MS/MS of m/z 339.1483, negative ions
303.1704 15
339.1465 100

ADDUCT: [M+Cl]-
FORMULA: C17H24N2O3
PRECURSOR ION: C17H24ClN2O3-
NEUTRAL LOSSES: ClH (hydrogen chloride) to 303.1704
SMILES: COCCNC(=O)c1cccc(NC(=O)C2CCCCC2)c1
INSTRUMENT: Orbitrap ID-X
COLLISION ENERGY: NCE 15%
